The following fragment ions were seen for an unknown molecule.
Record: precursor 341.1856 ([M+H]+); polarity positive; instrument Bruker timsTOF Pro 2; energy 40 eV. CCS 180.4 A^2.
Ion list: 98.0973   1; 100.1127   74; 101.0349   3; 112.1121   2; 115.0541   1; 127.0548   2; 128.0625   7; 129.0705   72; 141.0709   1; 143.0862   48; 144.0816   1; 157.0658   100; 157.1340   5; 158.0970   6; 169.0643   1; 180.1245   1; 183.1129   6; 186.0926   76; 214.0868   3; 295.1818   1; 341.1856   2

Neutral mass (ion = [M+H]+): 341.1856 - 1.0073 = 340.1783 Da.
Mass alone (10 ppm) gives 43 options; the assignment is C20H24N2O3, error -1.1 ppm, RDBE 10.
Given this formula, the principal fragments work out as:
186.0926 C12H12NO+, loss of C8H13NO2
157.0658 C11H9O+, loss of C9H16N2O2
143.0862 C11H11+, loss of C9H14N2O3
129.0705 C10H9+, loss of C10H16N2O3
100.1127 C6H14N+, loss of C14H11NO3
Assign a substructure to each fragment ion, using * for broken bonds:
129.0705 *CC1(*)CCc2ccccc21
100.1127 *N1CCC(C)CC1
Final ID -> CC1CCN(C(=O)CN2C(=O)CC3(CCc4ccccc43)C2=O)CC1 | C20H24N2O3
Can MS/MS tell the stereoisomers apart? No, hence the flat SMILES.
